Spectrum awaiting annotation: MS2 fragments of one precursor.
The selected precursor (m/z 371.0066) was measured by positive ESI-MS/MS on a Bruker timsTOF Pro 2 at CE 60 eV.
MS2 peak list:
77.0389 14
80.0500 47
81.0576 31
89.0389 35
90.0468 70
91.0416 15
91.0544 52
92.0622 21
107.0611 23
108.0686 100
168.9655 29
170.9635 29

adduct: [M+H]+
neutral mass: 369.9987
precursor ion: C14H16BrN2O3S+
fragments: 108.0686 C6H8N2+, 91.0544 C7H7+, 90.0468 C7H6+, 89.0389 C7H5+, 80.0500 C5H6N+
diagnostic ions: 77.0389 = phenyl
formula: C14H15BrN2O3S
rdbe: 8
groups: methoxy, aniline nitrogen, sulfonamide, benzene ring, pyridine, aryl bromide
smiles: COc1cc(C)c(Br)cc1S(=O)(=O)Nc1ncccc1C
